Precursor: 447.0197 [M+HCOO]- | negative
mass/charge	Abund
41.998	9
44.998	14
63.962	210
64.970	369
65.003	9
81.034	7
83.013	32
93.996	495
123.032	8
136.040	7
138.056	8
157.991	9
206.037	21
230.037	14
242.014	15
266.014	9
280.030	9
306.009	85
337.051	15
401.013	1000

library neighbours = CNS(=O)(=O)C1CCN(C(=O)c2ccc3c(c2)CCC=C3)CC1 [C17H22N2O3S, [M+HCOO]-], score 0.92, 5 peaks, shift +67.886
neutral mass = 402.0208
formula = C16H16Cl2N2O4S
fragments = 401.013 C16H15Cl2N2O4S-, 306.009 C15H10Cl2NO2-, 93.996 CH4NO2S-, 64.970 HO2S-, 63.962 O2S-
smiles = N(C)S(=O)(=O)c1cc(C(=O)N2CCc3c(Cl)cc(Cl)cc3C2)c(C)o1
name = 4-(5,7-dichloro-1,2,3,4-tetrahydroisoquinoline-2-carbonyl)-N,5-dimethylfuran-2-sulfonamide
instrument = Orbitrap ID-X
collision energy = merged NCE 15/20/60
